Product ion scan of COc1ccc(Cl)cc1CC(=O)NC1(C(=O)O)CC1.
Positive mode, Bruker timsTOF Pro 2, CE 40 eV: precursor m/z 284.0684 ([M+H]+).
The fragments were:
mz,intensity
125.016,100
155.027,70
127.031,13
91.055,8
89.039,5
99.001,3
90.047,3
153.023,2
Ion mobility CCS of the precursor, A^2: 162.4
